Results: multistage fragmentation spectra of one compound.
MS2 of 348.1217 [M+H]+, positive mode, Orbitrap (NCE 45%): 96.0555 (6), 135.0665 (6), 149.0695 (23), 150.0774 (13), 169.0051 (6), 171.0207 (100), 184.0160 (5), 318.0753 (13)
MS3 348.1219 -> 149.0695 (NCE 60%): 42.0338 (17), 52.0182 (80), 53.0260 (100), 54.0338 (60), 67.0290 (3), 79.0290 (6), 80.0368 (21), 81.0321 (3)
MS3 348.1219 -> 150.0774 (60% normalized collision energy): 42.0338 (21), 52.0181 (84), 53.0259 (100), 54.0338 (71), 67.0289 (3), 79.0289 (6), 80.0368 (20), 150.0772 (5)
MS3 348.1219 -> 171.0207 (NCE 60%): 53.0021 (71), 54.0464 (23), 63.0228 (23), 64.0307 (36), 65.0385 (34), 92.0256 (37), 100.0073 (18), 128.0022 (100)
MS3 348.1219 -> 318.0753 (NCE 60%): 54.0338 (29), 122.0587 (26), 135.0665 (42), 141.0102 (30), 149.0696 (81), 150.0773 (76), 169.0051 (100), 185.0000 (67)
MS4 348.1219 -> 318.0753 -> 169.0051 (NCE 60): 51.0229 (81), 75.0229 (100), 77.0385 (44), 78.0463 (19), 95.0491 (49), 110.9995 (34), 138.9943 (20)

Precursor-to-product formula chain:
C16H19ClN5O2+ -(C10H12ClO2)-> C6H7N5+
C16H19ClN5O2+ -(C10H11ClO2)-> C6H8N5+
C16H19ClN5O2+ -(C8H11N5)-> C8H8ClO2+
C16H19ClN5O2+ -(C2H6)-> C14H13ClN5O2+ -(C6H7N5)-> C8H6ClO2+
1. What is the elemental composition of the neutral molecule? C16H18ClN5O2
2. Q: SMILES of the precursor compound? CCOc1c(Cl)cc(CNc2ccc3nc(C)nn3n2)cc1OC
3. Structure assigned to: N-[(3-chloro-4-ethoxy-5-methoxyphenyl)methyl]-2-methyl-[1,2,4]triazolo[1,5-b]pyridazin-6-amine
